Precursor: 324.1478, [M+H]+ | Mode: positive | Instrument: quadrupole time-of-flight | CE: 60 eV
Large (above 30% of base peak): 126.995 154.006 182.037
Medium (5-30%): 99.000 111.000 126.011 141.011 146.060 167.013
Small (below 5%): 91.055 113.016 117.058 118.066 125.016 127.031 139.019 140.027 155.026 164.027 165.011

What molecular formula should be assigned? C16H22ClN3O2
SMILES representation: CC1CC(N)CCN1C(=O)CN1CCOc2ccc(Cl)cc21
Proper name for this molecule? 1-(4-amino-2-methylpiperidin-1-yl)-2-(6-chloro-3,4-dihydro-2H-1,4-benzoxazin-4-yl)ethan-1-one
